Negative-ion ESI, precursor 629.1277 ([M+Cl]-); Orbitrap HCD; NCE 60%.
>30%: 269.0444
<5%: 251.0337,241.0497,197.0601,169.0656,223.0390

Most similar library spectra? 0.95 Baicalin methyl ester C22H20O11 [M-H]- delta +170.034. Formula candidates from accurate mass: C21H34ClF6O8P (-0.2 ppm), C27H30O15 (-0.3 ppm), C32H26F4N2O3S (-2.9 ppm), C40H23ClN4 (-4.8 ppm); 453 CHNOPSFCl formulas within 5 ppm. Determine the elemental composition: C27H30O15. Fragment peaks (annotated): 241.0497 C14H9O4-. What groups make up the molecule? phenol, alcohol, glycoside, benzene ring. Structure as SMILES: O=c1cc(-c2ccccc2)oc2cc(OC3OC(COC4OC(CO)C(O)C(O)C4O)C(O)C(O)C3O)c(O)c(O)c12. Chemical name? Oroxin B.
